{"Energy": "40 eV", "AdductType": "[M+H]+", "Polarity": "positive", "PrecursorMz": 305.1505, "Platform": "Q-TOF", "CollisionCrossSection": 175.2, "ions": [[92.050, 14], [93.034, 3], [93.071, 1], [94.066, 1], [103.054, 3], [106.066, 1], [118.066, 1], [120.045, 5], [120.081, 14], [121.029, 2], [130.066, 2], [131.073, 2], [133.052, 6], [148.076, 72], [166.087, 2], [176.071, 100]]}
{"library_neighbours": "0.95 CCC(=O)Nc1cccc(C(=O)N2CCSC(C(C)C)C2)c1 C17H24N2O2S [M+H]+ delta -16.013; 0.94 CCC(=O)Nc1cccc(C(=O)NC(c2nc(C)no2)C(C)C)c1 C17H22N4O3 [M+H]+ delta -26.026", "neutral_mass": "304.1423", "formula": "C16H20N2O4", "groups": "carboxylic acid, amide, benzene ring, pyrrolidine", "smiles": "OC(=O)C1CN(C(=O)c2cccc(NC(=O)CC)c2)CC1C"}
